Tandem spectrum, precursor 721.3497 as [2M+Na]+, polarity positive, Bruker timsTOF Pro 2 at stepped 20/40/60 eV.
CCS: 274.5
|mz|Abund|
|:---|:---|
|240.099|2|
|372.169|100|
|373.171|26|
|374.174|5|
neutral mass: 349.1790
formula: C21H23N3O2
smiles: CC(C)(C)c1ccc(C(=O)NCC(=O)Nc2ccccc2CC#N)cc1
name: 2-[(4-tert-butylphenyl)formamido]-N-[2-(cyanomethyl)phenyl]acetamide
